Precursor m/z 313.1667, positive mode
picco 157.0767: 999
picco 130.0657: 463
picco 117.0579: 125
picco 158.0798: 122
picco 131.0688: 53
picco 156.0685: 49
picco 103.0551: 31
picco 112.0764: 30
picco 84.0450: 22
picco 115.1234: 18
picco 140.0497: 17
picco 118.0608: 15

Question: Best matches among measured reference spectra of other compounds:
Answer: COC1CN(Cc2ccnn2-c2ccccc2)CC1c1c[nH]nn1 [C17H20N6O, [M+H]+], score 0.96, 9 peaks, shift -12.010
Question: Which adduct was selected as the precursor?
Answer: [M+H]+
Question: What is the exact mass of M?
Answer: 312.1586
Question: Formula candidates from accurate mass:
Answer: C12H23F3N4S (-0.4 ppm), C17H20N4O2 (+2.6 ppm), C16H25ClN2O2 (-3.3 ppm), C15H30Cl2O2 (-9.2 ppm); 31 CHNOPSFCl formulas within 10 ppm
Question: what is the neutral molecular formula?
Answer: C17H20N4O2
Question: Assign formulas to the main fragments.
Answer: 157.0767 C10H9N2+, 156.0685 C10H8N2+, 130.0657 C9H8N+, 117.0579 C8H7N+
Question: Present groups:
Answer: amide; lactam; benzene ring; pyrazole
Question: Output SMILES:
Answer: CCN1CC(C(=O)NCc2ccccc2-n2cccn2)CC1=O
Question: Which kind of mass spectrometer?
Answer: Bruker timsTOF Pro 2
Question: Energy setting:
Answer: 40 eV
Question: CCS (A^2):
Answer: 169.8
